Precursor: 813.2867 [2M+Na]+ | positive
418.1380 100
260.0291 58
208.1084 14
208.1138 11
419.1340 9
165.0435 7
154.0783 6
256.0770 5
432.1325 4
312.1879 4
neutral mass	395.1479
formula	C19H23F2N3O2S
groups	sulfonamide, benzene ring, pyrazole
smiles	CCc1ccc(C2=CCN(S(=O)(=O)c3c(C(F)F)c(C)nn3C)CC2)cc1
instrument	Bruker timsTOF Pro 2
collision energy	60 eV
ccs	277.5
